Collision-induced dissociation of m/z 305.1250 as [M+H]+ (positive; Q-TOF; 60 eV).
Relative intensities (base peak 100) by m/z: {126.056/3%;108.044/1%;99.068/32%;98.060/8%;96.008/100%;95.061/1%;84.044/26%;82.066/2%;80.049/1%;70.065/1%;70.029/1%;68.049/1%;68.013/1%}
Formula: C14H16N4O4
Rdbe: 9
Groups: amide; morpholine
Smiles: CC1OCCN(C(=O)c2ccon2)C1c1nc(C2CC2)no1
